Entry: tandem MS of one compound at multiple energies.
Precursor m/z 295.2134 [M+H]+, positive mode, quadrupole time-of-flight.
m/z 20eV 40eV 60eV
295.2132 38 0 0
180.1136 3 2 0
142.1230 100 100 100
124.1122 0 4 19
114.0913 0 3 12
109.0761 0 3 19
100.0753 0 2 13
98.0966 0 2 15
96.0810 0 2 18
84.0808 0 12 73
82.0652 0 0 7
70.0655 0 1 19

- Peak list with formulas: 142.1230 C8H16NO+, 124.1122 C8H14N+, 114.0913 C6H12NO+, 109.0761 C6H9N2+, 100.0753 C5H10NO+, 98.0966 C6H12N+, 96.0810 C6H10N+, 84.0808 C5H10N+
- Top-ranked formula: C15H26N4O2
- Enter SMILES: O1C(C)CN(C(C)C(=O)Nc2c(C)nn(C)c2C)CC1C
